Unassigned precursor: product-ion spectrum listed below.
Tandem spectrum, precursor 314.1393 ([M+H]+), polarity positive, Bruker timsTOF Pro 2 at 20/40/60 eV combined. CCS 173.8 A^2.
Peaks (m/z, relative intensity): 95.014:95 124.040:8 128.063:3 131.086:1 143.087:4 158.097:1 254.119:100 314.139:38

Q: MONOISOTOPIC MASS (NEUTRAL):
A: 313.1314
Q: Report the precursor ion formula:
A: C18H20NO4+
Q: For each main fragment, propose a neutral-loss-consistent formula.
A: 254.119 C16H16NO2+, 124.040 C6H6NO2+, 95.014 C5H3O2+
Q: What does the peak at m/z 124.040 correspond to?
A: C6H6NO2+
Q: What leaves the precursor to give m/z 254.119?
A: C2H4O2
Q: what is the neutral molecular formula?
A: C18H19NO4
Q: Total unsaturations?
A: 10
Q: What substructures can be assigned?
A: ester, amide, methoxy, benzene ring, piperidine, furan
Q: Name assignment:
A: methyl 1-(furan-3-carbonyl)-4-phenylpiperidine-4-carboxylate
Q: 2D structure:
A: COC(=O)C1(c2ccccc2)CCN(C(=O)c2ccoc2)CC1
